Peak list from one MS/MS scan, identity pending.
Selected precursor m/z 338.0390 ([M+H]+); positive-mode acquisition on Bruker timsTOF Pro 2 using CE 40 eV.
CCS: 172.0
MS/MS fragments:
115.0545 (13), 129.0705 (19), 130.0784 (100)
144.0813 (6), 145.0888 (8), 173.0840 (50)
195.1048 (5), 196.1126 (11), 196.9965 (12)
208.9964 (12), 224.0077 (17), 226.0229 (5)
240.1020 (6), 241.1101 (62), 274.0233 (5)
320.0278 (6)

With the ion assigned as [M+H]+, the free molecule has mass 338.0390 - 1.0073 = 337.0317.
The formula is C15H16BrNO3 (+1.1 ppm, RDBE 8).
The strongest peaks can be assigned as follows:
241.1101 C15H15NO2+, loss of BrH2O
224.0077 C10H11BrN+, loss of C5H6O3
208.9964 C10H10Br+, loss of C5H7NO3
173.0840 C11H11NO+, loss of C4H6BrO2
130.0784 C10H10+, loss of C5H7BrNO3
129.0705 C10H9+, loss of C5H8BrNO3
115.0545 C9H7+, loss of C6H10BrNO3
Best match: Cc1cc(Br)c2c(c1)CN(C(=O)C1CC1C(=O)O)CC2 [C15H16BrNO3]
